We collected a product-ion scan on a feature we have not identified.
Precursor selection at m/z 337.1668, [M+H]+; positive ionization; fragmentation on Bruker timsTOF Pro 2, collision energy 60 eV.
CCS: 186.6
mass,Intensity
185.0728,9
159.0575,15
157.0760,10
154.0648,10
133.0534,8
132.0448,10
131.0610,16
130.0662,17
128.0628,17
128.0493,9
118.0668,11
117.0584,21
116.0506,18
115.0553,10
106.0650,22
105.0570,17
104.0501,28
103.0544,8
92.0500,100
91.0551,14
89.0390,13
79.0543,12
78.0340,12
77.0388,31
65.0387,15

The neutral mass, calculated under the [M+H]+ assumption, is 337.1668 - 1.0073 = 336.1595 Da.
Elemental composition C19H20N4O2 (+2.7 ppm, RDBE 12), picked from 43 formulas within 10 ppm.
How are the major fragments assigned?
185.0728 C11H9N2O+, loss of C8H12N2O
159.0575 C9H7N2O+, loss of C10H14N2O
157.0760 C10H9N2+, loss of C9H12N2O2
131.0610 C8H7N2+, loss of C11H14N2O2
92.0500 C6H6N+, loss of C13H15N3O2
78.0340 C5H4N+, loss of C14H17N3O2
77.0388 C6H5+, loss of C13H16N4O2
Formula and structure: C19H20N4O2; n1oc2nc(C3CC3)cc(C(=O)Nc3ncccc3C)c2c1CCC
